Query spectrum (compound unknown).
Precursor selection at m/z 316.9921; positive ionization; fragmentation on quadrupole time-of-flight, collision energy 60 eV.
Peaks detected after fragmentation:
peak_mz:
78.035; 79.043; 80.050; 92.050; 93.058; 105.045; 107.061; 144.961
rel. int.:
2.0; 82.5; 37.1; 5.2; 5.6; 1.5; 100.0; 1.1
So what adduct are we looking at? [M+H]+. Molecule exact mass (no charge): 315.9840. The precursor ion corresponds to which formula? C12H11Cl2N2O2S+. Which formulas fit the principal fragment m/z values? 107.061 C6H7N2+, 93.058 C6H7N+, 92.050 C6H6N+, 80.050 C5H6N+, 79.043 C5H5N+. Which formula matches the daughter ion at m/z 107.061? C6H7N2+. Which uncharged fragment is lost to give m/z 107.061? C6H4Cl2O2S. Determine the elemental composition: C12H10Cl2N2O2S. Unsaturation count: 8. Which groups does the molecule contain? sulfonamide; benzene ring; pyridine; aryl chloride. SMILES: O=S(=O)(NCc1cccnc1)c1ccc(Cl)c(Cl)c1.
